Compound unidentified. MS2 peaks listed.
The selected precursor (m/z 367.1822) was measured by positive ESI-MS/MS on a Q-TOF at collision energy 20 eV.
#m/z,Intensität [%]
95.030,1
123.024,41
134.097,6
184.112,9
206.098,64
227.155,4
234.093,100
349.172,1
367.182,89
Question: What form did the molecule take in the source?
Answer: [M+H]+
Question: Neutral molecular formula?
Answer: C22H23FN2O2
Question: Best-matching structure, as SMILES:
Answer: O=C(Nc1ccc2c(c1)CCC2)C1CCN(C(=O)c2ccc(F)cc2)CC1
